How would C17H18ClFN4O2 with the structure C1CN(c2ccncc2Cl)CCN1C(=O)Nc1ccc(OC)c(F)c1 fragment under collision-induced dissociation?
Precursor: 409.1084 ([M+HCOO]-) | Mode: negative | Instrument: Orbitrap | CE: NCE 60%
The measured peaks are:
44.998 -> 5; 91.030 -> 8 (C5H3N2-); 127.006 -> 100; 152.015 -> 10; 196.064 -> 24 (C9H11ClN3-)
